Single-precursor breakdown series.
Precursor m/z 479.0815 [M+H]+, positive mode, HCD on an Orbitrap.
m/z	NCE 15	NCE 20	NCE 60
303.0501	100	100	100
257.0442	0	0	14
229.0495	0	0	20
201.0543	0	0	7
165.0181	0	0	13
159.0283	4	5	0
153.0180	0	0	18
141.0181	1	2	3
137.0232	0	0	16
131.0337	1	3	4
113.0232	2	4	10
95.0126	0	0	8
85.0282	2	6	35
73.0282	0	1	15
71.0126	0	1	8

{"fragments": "303.0501 C15H11O7+; 257.0442 C14H9O5+; 165.0181 C8H5O4+; 153.0180 C7H5O4+; 85.0282 C4H5O2+; 73.0282 C3H5O2+", "formula": "C21H18O13", "np_class": "Shikimates and Phenylpropanoids > Flavonoids > Flavonols", "name": "quercetin 3-O-glucuronide", "smiles": "O=C(O)C1OC(Oc2c(-c3ccc(O)c(O)c3)oc3cc(O)cc(O)c3c2=O)C(O)C(O)C1O"}
